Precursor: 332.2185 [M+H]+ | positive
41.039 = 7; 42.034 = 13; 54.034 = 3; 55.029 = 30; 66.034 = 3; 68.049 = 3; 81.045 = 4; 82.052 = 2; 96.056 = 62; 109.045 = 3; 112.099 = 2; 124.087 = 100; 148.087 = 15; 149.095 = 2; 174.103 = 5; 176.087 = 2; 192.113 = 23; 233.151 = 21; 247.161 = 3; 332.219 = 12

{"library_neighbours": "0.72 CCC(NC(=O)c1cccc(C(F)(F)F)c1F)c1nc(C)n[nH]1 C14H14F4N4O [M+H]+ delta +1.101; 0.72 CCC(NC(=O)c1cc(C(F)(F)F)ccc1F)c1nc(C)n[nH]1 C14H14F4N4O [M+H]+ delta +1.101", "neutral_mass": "331.2121", "formula": "C16H25N7O", "rdbe": "8", "groups": "secondary amine", "smiles": "CCn1nc(C)c(CNCC2CCC(c3nc(C4CC4)n[nH]3)O2)n1", "instrument": "Orbitrap ID-X, MSn scans merged into one pseudo-MS2", "collision_energy": "NCE 20/30/40/60 merged"}
